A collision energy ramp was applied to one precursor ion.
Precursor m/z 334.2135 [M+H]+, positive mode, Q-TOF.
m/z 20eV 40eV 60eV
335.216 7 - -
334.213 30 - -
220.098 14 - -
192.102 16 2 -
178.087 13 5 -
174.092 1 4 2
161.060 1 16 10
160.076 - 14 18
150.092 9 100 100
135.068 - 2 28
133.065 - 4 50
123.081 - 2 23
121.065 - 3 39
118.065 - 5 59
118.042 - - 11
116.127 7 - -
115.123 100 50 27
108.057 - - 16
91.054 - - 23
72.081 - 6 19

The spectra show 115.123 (C6H15N2+) as the strongest signal at low energy, with 150.092 (C9H12NO+) taking its place at high energy.
Composition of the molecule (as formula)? C18H27N3O3. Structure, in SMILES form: COc1cccc(CC(NC(C)=O)C(=O)N2CCN(C)CC2C)c1.
